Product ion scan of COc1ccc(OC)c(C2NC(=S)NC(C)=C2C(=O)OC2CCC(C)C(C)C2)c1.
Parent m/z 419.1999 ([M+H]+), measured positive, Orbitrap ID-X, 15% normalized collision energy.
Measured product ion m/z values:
111.1166 23
171.0220 192
208.0425 41
233.0806 730
250.1071 78
281.1313 29
291.0794 66
309.0900 157
343.1894 31
360.2157 48
419.1986 999
